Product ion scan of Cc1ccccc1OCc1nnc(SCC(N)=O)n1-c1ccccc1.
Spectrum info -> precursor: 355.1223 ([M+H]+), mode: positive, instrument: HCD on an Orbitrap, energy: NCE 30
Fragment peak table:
DOMINANT, 30-100%:
190.043 [C9H8N3S+]; 231.046; 248.073
INTERMEDIATE, 5-30%:
189.036; 247.065 [C11H11N4OS+]; 162.025; 230.039 [C11H8N3OS+]; 338.096 [C18H16N3O2S+]; 202.044 [C10H8N3S+]
MINOR, 0-5%:
175.087; 203.051; 355.122 [C18H19N4O2S+]
